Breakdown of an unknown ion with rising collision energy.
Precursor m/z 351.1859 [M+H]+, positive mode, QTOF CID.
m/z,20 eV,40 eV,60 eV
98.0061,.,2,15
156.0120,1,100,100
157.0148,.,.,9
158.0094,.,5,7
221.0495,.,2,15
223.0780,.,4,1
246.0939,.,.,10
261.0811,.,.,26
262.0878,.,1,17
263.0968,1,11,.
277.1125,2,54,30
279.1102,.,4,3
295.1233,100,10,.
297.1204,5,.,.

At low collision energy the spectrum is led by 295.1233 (C13H19N4O2S+); at high energy, 156.0120 (C6H6NO2S+) takes over.
1. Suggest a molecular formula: C17H26N4O2S
2. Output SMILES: n1c(C(=O)Nc2cc(C(C)(C)C)nn2C(C)(C)C)csc1COC
3. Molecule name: N-(1,3-di-tert-butyl-1H-pyrazol-5-yl)-2-(methoxymethyl)-1,3-thiazole-4-carboxamide
